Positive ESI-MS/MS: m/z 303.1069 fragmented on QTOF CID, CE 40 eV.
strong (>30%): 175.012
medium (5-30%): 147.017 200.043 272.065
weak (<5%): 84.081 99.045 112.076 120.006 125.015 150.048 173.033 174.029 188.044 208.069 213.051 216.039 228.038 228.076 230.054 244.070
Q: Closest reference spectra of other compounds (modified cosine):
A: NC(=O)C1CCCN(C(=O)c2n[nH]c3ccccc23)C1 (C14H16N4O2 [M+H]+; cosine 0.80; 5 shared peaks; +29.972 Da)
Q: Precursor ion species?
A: [M+H]+
Q: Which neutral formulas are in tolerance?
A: C12H13F3N4O2 (+1.9 ppm), C9H15ClN8O2 (-3.4 ppm), C10H18N6OS2 (+4.2 ppm); 48 CHNOPSFCl formulas within 10 ppm
Q: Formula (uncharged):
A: C12H13F3N4O2
Q: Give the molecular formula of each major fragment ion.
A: 200.043 C8H5F3N3+, 175.012 C6H2F3N2O+, 147.017 C5H2F3N2+
Q: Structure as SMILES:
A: CN1CC(NC(=O)c2cnc(C(F)(F)F)nc2)CCC1=O
